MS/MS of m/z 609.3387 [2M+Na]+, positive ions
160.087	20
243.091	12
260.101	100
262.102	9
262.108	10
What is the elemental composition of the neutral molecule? C15H23N3O3. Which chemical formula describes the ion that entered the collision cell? C30H46N6NaO6+. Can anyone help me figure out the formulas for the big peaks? 260.101 C11H15N3NaO3+, 160.087 C9H10N3+. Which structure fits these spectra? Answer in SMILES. CC1CC1c1cc(NC(=O)CCC(=O)OC(C)(C)C)[nH]n1. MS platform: Bruker timsTOF Pro 2. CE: 60 eV. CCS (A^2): 248.1.
